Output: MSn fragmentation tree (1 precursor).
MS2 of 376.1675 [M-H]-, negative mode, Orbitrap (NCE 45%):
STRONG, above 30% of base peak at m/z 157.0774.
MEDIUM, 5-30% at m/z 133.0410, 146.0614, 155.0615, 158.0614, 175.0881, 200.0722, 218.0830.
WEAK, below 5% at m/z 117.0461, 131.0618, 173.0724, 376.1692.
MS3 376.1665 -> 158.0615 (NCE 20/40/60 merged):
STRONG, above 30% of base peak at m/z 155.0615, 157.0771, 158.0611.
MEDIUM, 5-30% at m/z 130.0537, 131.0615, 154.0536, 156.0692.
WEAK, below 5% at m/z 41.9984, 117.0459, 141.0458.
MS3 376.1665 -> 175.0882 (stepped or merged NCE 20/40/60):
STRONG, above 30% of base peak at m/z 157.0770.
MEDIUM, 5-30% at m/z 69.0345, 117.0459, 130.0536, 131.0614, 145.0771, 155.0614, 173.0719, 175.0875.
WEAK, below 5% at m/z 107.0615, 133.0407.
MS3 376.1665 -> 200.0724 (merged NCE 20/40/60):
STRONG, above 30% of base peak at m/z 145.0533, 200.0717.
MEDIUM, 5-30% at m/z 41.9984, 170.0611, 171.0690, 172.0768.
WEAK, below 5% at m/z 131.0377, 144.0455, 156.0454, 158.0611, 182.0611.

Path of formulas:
C22H22N3O3- -(C12H14N2O2)-> C10H8NO-
C22H22N3O3- -(C12H11NO2)-> C10H11N2O-
C22H22N3O3- -(C10H12N2O)-> C12H10NO2-
- Give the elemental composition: C22H23N3O3
- In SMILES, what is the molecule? c1(CCCC(=O)Nc2ccccc2N2CCCC2=O)ccc2c(c1)CC(=O)N2
